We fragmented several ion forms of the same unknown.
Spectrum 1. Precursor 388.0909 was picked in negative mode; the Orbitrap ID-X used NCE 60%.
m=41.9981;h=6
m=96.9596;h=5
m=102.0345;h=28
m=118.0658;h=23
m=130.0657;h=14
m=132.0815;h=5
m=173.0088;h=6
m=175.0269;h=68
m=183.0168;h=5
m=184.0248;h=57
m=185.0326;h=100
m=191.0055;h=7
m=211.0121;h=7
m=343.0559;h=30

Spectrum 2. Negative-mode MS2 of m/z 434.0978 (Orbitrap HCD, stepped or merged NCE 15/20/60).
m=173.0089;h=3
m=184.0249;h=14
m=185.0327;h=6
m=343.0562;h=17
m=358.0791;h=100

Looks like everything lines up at 389.0982 from 388.0909 as [M-H]-, 389.0996 from 434.0978 as [M+HCOO]- neutral.
{"formula": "C19H14F3N3O3", "fragments": "from the [M-H]- precursor, 185.0326 C8H4F3N2-, 184.0248 C8H3F3N2-, 130.0657 C9H8N-, 118.0658 C8H8N-, 102.0345 C7H4N-", "smiles": "CN1C(=O)N(c2ccc(C#N)c(C(F)(F)F)c2)C(=O)C1(CO)c1ccccc1"}
